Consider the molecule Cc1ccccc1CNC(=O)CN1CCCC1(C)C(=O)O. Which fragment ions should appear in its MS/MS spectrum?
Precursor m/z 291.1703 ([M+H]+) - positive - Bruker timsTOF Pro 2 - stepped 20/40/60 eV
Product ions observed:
77.039(6%) [C6H5+]
79.054(6%) [C6H7+]
84.081(24%) [C5H10N+]
96.081(36%) [C6H10N+]
103.054(4%) [C8H7+]
105.070(37%) [C8H9+]
114.092(39%) [C6H12NO+]
142.087(55%) [C7H12NO2+]
245.165(100%) [C15H21N2O+]
291.171(23%) [C16H23N2O3+]
Ion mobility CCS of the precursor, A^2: 173.4
